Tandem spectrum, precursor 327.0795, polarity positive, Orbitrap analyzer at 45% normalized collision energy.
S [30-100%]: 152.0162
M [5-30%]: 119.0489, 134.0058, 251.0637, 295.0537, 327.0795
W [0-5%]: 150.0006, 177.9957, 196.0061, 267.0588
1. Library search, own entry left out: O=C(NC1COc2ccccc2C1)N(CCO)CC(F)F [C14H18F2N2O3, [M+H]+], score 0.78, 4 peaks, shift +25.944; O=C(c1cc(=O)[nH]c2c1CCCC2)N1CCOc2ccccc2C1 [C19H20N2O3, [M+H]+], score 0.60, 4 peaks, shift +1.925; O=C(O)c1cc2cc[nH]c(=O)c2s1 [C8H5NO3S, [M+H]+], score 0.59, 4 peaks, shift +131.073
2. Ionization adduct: [M+H]+
3. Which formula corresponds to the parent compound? C17H14N2O3S
4. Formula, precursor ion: C17H15N2O3S+
5. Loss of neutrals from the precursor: CH4O (methanol) to 295.0537
6. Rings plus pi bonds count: 12
7. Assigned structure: COC(=O)c1sc2ncccc2c1NC(=O)c1cccc(C)c1
8. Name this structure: METHYL 3-(3-METHYLBENZAMIDO)THIENO[2,3-B]PYRIDINE-2-CARBOXYLATE
